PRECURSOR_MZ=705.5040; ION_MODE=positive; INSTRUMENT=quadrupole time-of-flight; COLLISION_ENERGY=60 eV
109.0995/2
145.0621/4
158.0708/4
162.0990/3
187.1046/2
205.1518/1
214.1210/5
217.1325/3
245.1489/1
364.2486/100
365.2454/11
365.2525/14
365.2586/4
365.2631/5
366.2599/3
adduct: [2M+Na]+
neutral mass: 341.2579
formula: C20H31N5
smiles: CC(C)CCn1cccc1CN1CCCC(c2nnc3n2CCC3)C1
